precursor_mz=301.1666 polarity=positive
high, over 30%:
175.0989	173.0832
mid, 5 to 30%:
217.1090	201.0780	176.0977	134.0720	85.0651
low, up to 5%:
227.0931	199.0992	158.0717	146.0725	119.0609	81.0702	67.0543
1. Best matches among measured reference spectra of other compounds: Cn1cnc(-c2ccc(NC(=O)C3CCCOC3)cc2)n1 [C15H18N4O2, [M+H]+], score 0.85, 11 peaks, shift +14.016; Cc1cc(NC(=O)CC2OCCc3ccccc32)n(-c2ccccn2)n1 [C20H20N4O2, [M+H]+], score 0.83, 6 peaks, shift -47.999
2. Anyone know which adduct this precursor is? [M+H]+
3. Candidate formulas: C8H22ClFN8O (+1.4 ppm), C16H20N4O2 (+2.3 ppm), C12H26ClFN2O3 (-7.6 ppm), C11H18F2N8 (-9.7 ppm); 25 CHNOPSFCl formulas within 10 ppm
4. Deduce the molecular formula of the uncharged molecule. C16H20N4O2
5. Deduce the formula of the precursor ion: C16H21N4O2+
6. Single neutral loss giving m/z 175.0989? C7H10O2
7. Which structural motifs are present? amide; benzene ring
8. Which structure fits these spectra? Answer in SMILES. Cn1cnc(-c2ccc(NC(=O)CC3CCCCO3)cc2)n1
9. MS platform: Bruker timsTOF Pro 2
10. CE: 40 eV
11. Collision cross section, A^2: 181.4
